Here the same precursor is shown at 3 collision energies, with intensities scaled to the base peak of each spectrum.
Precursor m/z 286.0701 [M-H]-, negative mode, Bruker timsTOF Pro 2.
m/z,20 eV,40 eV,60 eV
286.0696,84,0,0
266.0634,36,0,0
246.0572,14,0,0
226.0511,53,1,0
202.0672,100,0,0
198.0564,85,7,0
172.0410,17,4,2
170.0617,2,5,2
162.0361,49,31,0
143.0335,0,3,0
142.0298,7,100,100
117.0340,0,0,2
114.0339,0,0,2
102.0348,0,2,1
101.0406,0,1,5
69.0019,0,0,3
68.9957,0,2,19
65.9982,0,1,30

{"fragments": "266.0634 C13H10F2NO3-, 246.0572 C13H9FNO3-, 226.0511 C13H8NO3-, 202.0672 C12H9FNO-, 198.0564 C12H8NO2-, 172.0410 C7H7FNO3-, 162.0361 C9H5FNO-, 68.9957 CF3-", "formula": "C13H12F3NO3", "smiles": "O=C(O)C1CC1C(=O)NC(c1ccccc1)C(F)(F)F"}
